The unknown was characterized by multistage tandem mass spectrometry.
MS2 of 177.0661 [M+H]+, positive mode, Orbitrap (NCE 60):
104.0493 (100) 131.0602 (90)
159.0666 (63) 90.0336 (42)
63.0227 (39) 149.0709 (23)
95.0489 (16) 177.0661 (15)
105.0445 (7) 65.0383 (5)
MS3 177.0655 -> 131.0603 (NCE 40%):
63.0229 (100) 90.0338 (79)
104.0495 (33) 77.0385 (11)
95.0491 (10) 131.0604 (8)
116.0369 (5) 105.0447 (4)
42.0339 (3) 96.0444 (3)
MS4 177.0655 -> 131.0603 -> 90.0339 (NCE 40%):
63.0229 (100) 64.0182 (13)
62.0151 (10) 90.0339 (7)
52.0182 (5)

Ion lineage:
C9H9N2O2+ -(CH2O2)-> C8H7N2+ -(C2H3N)-> C6H4N+
formula	C9H8N2O2
smiles	Cc1nc2c(C(=O)O)cccc2[nH]1
